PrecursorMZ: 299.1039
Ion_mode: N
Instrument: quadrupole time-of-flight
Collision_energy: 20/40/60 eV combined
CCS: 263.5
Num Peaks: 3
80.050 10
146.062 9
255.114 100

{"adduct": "[M-H]-", "formula": "C16H16N2O4", "fragments": "255.114 C15H15N2O2-; 146.062 C9H8NO-; 80.050 C5H6N-", "name": "2-(2,3-dihydro-1-benzofuran-5-yl)-2-[(1-methyl-1H-pyrrol-2-yl)formamido]acetic acid", "smiles": "c1(C(NC(=O)c2cccn2C)C(=O)O)ccc2c(c1)CCO2"}
